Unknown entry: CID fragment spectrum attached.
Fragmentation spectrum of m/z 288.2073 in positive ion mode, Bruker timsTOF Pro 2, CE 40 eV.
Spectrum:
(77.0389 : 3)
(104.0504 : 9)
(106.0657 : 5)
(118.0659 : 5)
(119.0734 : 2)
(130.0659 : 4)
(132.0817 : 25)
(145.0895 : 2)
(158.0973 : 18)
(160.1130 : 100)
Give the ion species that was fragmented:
[M+H]+
Neutral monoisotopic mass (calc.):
287.1998
Precursor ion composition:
C17H26N3O+
What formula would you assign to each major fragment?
160.1130 C11H14N+; 158.0973 C11H12N+; 132.0817 C9H10N+
What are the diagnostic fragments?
77.0389 = phenyl
Molecular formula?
C17H25N3O
Propose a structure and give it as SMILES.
c1cccc(N2CCCC2CNC2C(=O)NCC2(C)C)c1
